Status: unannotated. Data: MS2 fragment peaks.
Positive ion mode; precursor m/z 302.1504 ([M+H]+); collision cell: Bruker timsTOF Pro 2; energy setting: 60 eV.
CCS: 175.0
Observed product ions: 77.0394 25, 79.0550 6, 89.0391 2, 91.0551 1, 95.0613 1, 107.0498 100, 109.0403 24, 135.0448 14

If [M+H]+ is correct, the neutral compound is 302.1504 - 1.0073 = 301.1431 Da.
31 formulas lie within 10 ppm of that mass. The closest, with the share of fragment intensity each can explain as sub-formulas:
C9H19N9OS -0.7 ppm, 100%
C16H19N3O3 +1.6 ppm, 100%
C13H20FN3O4 -2.2 ppm, 100%
Equal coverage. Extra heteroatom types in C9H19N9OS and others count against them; C16H19N3O3 stands (+1.6 ppm, RDBE 9).
Identify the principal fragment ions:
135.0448 C8H7O2+, loss of C8H13N3O
109.0403 C5H5N2O+, loss of C11H15NO2
107.0498 C7H7O+, loss of C9H13N3O2
79.0550 C6H7+, loss of C10H13N3O3
77.0394 C6H5+, loss of C10H15N3O3; phenyl
Substructure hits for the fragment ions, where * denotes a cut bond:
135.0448 *Cc1ccc(C(=O)O)cc1
109.0403 *C(=O)c1cc(C)nn1*
107.0498 *C(=O)c1ccc(*)cc1
79.0550 *c1ccc(*)cc1
Note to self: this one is CCn1nc(C)cc1C(=O)N(C)Cc1ccc(C(=O)O)cc1, C16H19N3O3.
